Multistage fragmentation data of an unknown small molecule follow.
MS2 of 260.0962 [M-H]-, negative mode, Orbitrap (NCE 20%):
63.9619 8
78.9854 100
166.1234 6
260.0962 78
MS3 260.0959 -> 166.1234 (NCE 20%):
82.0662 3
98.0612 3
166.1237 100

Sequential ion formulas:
C11H18NO4S- -(CH2O3S)-> C10H16NO-
Neutral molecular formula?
C11H19NO4S
Deduced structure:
CS(=O)(=O)CC1(C(=O)NC2CCCC2)COC1
